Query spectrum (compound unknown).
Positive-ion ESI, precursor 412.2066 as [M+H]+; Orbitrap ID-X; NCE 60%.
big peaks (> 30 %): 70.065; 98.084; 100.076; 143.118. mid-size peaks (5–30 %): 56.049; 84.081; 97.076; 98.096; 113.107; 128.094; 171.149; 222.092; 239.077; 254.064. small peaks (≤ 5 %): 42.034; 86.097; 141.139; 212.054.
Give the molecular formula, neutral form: C23H29N3O2S. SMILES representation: CC(=O)c1ccc2c(c1)N(CCCN1CCN(CCO)CC1)c1ccccc1S2. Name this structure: Acetophenazine.
